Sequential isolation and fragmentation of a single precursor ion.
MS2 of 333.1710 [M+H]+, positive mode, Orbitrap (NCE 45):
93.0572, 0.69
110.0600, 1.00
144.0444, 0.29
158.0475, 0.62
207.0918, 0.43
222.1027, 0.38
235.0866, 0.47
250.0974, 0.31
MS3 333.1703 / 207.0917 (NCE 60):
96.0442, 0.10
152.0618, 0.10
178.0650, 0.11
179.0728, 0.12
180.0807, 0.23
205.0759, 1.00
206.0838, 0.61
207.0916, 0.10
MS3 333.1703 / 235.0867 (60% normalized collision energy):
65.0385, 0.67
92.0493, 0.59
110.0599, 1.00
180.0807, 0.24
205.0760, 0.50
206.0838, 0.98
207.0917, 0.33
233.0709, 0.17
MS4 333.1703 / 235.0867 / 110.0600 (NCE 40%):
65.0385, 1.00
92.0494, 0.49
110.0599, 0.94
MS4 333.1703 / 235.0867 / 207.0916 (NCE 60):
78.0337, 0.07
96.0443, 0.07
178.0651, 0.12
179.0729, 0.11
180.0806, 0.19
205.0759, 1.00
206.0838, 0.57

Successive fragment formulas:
C20H21N4O+, minus C6H10N2O gives C14H11N2+
C20H21N4O+, minus C5H10N2 gives C15H11N2O+, minus C9H3N gives C6H8NO+
C20H21N4O+, minus C5H10N2 gives C15H11N2O+, minus CO gives C14H11N2+
FORMULA: C20H20N4O
SMILES: CCCCc1nnc(-c2cc3ccccc3n2Cc2ccccn2)o1
